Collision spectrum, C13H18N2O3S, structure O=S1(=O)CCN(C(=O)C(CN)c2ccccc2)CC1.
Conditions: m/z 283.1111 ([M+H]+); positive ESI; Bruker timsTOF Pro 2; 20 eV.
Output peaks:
# m/z | I | annotation
283.1113 | 82 | C13H19N2O3S+
266.0846 | 64 | C13H16NO3S+
254.0848 | 40 | C12H16NO3S+
236.0752 | 10 | C12H14NO2S+
226.0898 | 4 | C11H16NO2S+
165.0698 | 8 | 
162.0225 | 16 | C5H8NO3S+
148.0764 | 8 | C9H10NO+
138.0398 | 4 | 
136.0435 | 100 | C4H10NO2S+
131.0495 | 10 | C9H7O+
120.0813 | 12 | C8H10N+
119.0505 | 4 | C8H7O+
103.0555 | 3 | C8H7+
91.0550 | 25 | C7H7+
CCS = 165.0
